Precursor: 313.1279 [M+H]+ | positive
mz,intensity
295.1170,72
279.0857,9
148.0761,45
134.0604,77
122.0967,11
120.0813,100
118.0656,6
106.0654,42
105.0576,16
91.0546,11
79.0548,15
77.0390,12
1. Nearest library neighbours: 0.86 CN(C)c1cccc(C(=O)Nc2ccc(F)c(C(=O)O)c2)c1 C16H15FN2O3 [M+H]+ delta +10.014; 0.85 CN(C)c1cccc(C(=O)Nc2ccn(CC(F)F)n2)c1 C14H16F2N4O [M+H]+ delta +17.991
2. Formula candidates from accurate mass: C10H17N8O2P (-1.9 ppm), C14H15F3N4O (+2.7 ppm), C8H17F5N4O3 (-4.7 ppm), C13H19F3O5 (+6.9 ppm), C7H12F4N10 (+7.6 ppm); 42 CHNOPSFCl formulas within 10 ppm
3. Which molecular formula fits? C14H15F3N4O
4. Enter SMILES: CN(C)c1cccc(C(=O)Nc2cc(C(F)(F)F)n(C)n2)c1
5. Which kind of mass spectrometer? Bruker timsTOF Pro 2
6. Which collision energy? 40 eV
7. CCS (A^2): 181.4
